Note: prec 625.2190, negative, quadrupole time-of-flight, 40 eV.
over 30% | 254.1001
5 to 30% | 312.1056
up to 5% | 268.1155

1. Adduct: [2M-H]-
2. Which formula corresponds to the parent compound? C15H17F2NO4
3. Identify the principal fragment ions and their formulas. 312.1056 C15H16F2NO4-, 254.1001 C13H14F2NO2-
4. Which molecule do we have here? 2-{4-[4-(difluoromethyl)piperidine-1-carbonyl]phenoxy}acetic acid
5. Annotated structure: O=C(O)COc1ccc(C(=O)N2CCC(C(F)F)CC2)cc1
